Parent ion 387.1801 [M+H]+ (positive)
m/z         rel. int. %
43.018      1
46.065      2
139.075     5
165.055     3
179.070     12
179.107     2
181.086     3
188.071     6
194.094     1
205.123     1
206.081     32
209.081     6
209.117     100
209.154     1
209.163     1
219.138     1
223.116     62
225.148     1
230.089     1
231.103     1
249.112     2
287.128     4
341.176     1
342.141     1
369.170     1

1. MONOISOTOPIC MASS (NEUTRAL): 386.1729
2. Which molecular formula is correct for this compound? C22H26O6
3. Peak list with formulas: 287.128 C17H19O4+; 209.117 C12H17O3+; 209.081 C11H13O4+; 179.070 C10H11O3+; 139.075 C8H11O2+
4. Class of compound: Phenylpropanoids and polyketides / Cinnamaldehydes
5. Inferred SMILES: COc1cc(C=CC=O)ccc1OC(C)Cc1cc(OC)c(OC)c(OC)c1
6. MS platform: Orbitrap ID-X
7. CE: NCE 20
